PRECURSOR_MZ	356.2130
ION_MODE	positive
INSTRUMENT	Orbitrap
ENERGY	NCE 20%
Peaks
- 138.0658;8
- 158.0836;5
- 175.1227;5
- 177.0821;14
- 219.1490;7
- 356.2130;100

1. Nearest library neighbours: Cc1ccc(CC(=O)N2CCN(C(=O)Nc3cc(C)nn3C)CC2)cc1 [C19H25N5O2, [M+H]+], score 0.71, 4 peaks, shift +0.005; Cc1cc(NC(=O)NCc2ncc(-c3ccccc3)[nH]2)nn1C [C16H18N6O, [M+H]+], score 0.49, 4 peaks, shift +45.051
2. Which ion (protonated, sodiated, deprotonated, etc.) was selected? [M+H]+
3. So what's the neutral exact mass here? 355.2060
4. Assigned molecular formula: C21H26FN3O
5. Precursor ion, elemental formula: C21H27FN3O+
6. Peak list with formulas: 177.0821 C10H10FN2+; 158.0836 C10H10N2+
7. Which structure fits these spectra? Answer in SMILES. C12(C(=O)NCCc3nc4ccc(F)cc4n3C)CC3CC(CC(C3)C1)C2
